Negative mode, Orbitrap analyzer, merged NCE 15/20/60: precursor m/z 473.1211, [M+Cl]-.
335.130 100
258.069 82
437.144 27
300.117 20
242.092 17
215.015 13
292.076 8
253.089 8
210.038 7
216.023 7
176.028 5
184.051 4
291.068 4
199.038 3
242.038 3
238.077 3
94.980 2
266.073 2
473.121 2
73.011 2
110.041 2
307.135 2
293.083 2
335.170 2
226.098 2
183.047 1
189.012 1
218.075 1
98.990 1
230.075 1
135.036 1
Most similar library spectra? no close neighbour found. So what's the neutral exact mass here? 438.1526. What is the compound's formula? C23H23FN4O2S. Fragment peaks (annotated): 437.144 C23H22FN4O2S-. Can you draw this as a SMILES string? CCC(SC1=Nc2ccccc2C2=NC(C(C)C)C(=O)N12)C(=O)Nc1ccc(F)cc1.
